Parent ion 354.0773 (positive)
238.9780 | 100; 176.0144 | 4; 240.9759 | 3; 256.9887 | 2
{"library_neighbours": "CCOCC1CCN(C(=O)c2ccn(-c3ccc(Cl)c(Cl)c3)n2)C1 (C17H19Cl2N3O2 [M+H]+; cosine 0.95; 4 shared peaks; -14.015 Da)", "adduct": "[M+H]+", "candidate_formulas": "C16H17Cl2N3O2 (+0.7 ppm), C12H10ClF2N9 (-4.4 ppm), C9H22Cl2FN5S2 (+6.4 ppm), C17H9F2N5O2 (-6.8 ppm), C13H21Cl2N3O2S (-8.9 ppm); 118 CHNOPSFCl formulas within 10 ppm", "formula": "C16H17Cl2N3O2", "fragments": "238.9780 C10H5Cl2N2O+", "smiles": "CC1(NC(=O)c2ccn(-c3ccc(Cl)c(Cl)c3)n2)CCOCC1", "instrument": "Bruker timsTOF Pro 2", "collision_energy": "40 eV", "ccs": "183.8"}
